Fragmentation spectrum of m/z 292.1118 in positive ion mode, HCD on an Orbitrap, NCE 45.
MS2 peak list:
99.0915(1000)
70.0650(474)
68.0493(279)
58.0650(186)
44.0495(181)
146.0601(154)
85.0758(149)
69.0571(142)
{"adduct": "[M+H]+", "formula": "C14H17N3O2S", "fragments": "99.0915 C5H11N2+; 70.0650 C4H8N+; 68.0493 C4H6N+", "class": "Organoheterocyclic compounds / Isoquinolines and derivatives", "smiles": "O=S(=O)(c1cccc2cnccc12)N1CCCNCC1", "name": "Fasudil"}
